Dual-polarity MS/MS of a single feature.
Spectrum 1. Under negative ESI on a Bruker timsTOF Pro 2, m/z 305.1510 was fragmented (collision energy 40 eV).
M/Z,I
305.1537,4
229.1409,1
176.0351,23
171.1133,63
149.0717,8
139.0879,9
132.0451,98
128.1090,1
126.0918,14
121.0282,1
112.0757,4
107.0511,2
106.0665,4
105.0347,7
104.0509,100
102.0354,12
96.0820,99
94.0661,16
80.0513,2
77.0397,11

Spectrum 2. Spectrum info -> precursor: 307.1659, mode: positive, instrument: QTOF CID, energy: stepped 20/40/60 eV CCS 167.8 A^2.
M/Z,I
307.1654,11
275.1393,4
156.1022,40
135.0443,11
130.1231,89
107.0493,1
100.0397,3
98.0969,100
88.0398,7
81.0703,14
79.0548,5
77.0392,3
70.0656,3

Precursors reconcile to 306.1583 from 305.1510 as [M-H]-, 306.1586 from 307.1659 as [M+H]+.
Q: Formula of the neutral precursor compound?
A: C16H22N2O4
Q: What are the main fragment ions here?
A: from the [M-H]- precursor, 176.0351 C9H6NO3-, 171.1133 C8H15N2O2-, 132.0451 C8H6NO-, 104.0509 C7H6N-, 96.0820 C6H10N-
Q: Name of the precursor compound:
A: 3-{[(5-methoxy-2-methylpiperidine-1-carbonyl)amino]methyl}benzoic acid
Q: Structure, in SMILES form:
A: COC1CCC(C)N(C(=O)NCc2cccc(C(=O)O)c2)C1
